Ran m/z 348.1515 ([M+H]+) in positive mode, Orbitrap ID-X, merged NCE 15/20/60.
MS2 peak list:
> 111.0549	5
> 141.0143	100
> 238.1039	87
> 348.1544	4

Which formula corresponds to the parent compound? C18H19F2N3O2
Translate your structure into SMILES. N1(C(=O)c2ccc(F)cc2F)CCC(COc2ccc(C)nn2)CC1
